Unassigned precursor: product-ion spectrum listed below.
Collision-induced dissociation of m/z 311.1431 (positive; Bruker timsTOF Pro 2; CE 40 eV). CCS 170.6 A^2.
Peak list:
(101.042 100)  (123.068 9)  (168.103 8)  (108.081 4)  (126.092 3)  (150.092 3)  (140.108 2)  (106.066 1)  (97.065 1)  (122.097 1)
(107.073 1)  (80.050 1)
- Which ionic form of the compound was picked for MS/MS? [M+H]+
- Which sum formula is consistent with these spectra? C15H22N2O3S
- Candidate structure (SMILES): Cc1ccc(C2CN(C(=O)NC3CCCSC3)CCO2)o1
- Name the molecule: 2-(5-methylfuran-2-yl)-N-(thian-3-yl)morpholine-4-carboxamide
